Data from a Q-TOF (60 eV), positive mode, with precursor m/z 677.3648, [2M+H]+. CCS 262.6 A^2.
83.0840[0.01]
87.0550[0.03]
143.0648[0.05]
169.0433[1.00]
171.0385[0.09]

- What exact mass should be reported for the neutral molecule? 338.1776
- Molecular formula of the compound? C16H26N4O2S
- Which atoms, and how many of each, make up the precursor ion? C32H53N8O4S2+
- MS2 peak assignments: 169.0433 C7H9N2OS+; 143.0648 C6H11N2S+; 87.0550 C3H7N2O+
- How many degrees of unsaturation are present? 6
- Identify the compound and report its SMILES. CCNc1nc(C)c(C(=O)NCCNC(=O)CC2CCCC2)s1
